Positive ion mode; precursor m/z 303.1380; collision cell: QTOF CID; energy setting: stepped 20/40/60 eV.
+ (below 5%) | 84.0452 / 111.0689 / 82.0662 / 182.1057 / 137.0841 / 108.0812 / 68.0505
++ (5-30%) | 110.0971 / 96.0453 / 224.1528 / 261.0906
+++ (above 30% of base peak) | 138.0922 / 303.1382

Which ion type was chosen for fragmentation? [M+H]+
MONOISOTOPIC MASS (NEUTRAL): 302.1300
PRECURSOR_FORMULA: C13H23N2O4S+
Main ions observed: 261.0906 C10H17N2O4S+; 224.1528 C12H20N2O2+; 138.0922 C8H12NO+; 110.0971 C7H12N+; 96.0453 C5H6NO+
How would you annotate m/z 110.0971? C7H12N+
What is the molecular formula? C13H22N2O4S
Sum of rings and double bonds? 4
Give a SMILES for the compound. CC1CC1N1CC(NC(=O)C(C)(C)S(C)(=O)=O)CC1=O
Which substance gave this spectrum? 2-methanesulfonyl-2-methyl-N-[1-(2-methylcyclopropyl)-5-oxopyrrolidin-3-yl]propanamide
